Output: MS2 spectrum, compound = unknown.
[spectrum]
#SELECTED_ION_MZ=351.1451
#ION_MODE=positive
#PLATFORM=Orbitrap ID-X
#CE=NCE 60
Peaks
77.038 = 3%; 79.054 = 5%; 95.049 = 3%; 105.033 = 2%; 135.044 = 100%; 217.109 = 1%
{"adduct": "[M+H]+", "formula": "C19H18N4O3", "smiles": "COc1cccc(-c2cc(NCc3ccc4c(c3)OCO4)nc(N)n2)c1"}
